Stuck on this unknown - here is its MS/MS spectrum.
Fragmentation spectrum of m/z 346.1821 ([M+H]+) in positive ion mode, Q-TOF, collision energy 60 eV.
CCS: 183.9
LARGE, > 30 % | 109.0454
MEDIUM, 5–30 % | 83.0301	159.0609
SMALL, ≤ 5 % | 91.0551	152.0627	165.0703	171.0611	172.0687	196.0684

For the [M+H]+ case the neutral comes to 346.1821 - 1.0073 = 345.1748 Da.
Accurate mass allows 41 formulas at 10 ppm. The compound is C20H24FNO3 (+2.3 ppm, 9 rings plus double bonds).
Breaking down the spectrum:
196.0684 C14H9F+, loss of C6H16NO3
165.0703 C13H9+, loss of C7H16FNO3
109.0454 C7H6F+, loss of C13H19NO3; fluorobenzyl
These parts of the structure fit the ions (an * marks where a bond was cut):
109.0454 *Cc1ccccc1F
It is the C20H24FNO3 compound drawn as N(Cc1cccc(OCc2ccccc2F)c1)CC1(O)CCOCC1.
